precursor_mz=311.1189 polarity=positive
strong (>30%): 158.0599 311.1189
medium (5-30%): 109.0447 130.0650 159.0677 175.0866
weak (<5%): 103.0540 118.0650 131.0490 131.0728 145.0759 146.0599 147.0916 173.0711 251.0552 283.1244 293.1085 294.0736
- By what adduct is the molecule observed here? [M+H]+
- Formula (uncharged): C18H15FN2O2
- Assign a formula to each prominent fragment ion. 175.0866 C10H11N2O+, 159.0677 C10H9NO+, 158.0599 C10H8NO+, 130.0650 C9H8N+, 109.0447 C7H6F+
- What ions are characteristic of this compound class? 109.0447 = fluorobenzyl
- Translate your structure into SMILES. O=C(Cc1ccc(F)cc1)NCc1ccc(-c2ccoc2)nc1
- Instrument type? Orbitrap ID-X
- Collision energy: NCE 20/45/60 merged
